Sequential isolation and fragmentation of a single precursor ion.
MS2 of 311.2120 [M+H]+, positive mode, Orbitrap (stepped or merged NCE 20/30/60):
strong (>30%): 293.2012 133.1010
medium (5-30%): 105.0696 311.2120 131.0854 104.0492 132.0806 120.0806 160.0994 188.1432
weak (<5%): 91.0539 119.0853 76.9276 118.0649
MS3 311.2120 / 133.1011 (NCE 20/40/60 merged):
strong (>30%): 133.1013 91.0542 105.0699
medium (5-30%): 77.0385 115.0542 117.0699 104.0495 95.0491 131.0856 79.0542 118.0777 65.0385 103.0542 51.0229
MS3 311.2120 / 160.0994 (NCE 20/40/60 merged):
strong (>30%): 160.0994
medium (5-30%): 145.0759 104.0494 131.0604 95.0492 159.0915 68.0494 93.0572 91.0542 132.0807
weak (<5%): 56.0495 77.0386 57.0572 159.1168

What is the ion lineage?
C20H27N2O+, minus C10H14N2O gives C10H13+
C20H27N2O+, minus C10H15O gives C10H12N2+
1. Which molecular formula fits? C20H26N2O
2. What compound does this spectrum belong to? 1-(2,4-DIMETHYLPHENYL)-2-(4-PHENYLPIPERAZIN-1-YL)ETHAN-1-OL
3. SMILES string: Cc1ccc(C(O)CN2CCN(c3ccccc3)CC2)c(C)c1
